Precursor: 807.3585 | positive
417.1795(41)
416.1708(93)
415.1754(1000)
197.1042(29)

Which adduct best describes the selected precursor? [2M+Na]+. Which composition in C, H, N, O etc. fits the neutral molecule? C22H24N4O3. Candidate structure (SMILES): CCN(Cc1ccc2[nH]ccc2c1)C(=O)NC(C)c1ccc2c(c1)NC(=O)CO2. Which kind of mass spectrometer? Bruker timsTOF Pro 2. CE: 20/40/60 eV combined. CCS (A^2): 223.2.
